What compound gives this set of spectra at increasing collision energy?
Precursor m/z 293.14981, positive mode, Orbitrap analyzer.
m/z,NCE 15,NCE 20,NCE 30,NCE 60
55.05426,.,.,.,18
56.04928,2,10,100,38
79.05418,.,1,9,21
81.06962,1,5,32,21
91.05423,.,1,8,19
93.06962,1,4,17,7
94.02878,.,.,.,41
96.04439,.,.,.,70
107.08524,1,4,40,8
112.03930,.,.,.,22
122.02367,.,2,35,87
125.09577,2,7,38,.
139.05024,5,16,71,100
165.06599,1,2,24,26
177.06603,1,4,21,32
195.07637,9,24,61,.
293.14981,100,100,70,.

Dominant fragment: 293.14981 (C15H21N2O4+) at low energy, 139.05024 (C6H7N2O2+) at high energy.
adduct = [M+H]+
fragments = 195.07637 C9H11N2O3+; 177.06603 C9H9N2O2+; 165.06599 C8H9N2O2+; 139.05024 C6H7N2O2+; 125.09577 C8H13O+; 122.02367 C6H4NO2+; 112.03930 C5H6NO2+; 107.08524 C8H11+
formula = C15H20N2O4
smiles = O=C(NC1CCOC2(CCOCC2)C1)c1cncc(O)c1
